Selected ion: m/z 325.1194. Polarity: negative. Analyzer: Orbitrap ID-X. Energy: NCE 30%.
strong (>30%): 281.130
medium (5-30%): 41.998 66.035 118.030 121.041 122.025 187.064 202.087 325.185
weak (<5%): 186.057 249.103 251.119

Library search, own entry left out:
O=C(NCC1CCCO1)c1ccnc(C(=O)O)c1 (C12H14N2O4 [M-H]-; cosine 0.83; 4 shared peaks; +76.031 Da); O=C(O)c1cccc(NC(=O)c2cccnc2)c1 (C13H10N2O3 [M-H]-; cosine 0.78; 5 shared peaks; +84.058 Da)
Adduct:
[M-H]-
Formulas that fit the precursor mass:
C18H18N2O4 (+0.1 ppm), C11H24ClN4O3P (-2.4 ppm), C15H19FN2O5 (-3.4 ppm); 27 CHNOPSFCl formulas within 5 ppm
State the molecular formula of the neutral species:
C18H18N2O4
Write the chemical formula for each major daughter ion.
281.130 C17H17N2O2-; 202.087 C12H12NO2-; 187.064 C11H9NO2-; 122.025 C6H4NO2-; 121.041 C6H5N2O-; 118.030 C7H4NO-; 66.035 C4H4N-; 41.998 CNO-
Indicative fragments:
41.998 = cyanate
Unsaturation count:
11
Elucidated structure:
COc1ccc(C(NC(=O)c2cc(C(=O)O)ccn2)C2CC2)cc1
